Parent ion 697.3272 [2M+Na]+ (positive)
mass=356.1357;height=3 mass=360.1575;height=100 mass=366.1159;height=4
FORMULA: C21H23NO3
FRAGMENTS: 360.1575 C21H23NNaO3+
INSTRUMENT: Bruker timsTOF Pro 2
COLLISION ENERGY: 40 eV
CCS: 261.8
